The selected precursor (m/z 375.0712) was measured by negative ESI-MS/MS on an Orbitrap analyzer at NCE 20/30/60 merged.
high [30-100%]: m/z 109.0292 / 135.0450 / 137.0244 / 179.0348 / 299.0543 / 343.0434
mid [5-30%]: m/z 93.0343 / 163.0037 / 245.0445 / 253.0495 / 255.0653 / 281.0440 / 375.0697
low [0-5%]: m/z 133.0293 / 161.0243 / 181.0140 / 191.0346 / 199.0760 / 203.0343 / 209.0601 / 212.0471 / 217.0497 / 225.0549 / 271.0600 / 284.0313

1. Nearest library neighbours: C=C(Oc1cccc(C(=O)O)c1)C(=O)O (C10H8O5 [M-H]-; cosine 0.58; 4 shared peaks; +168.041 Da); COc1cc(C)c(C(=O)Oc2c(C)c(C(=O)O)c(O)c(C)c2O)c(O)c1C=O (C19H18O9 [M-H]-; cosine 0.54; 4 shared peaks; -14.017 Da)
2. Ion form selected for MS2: [M-H]-
3. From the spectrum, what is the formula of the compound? C18H16O9
4. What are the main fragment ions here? 299.0543 C16H11O6-, 179.0348 C9H7O4-, 137.0244 C7H5O3-, 135.0450 C8H7O2-, 109.0292 C6H5O2-
5. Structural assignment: c12c(C)cc(O)c(O)c1Oc1c(C)c(C(=O)O)c(O)c(COC)c1OC2=O
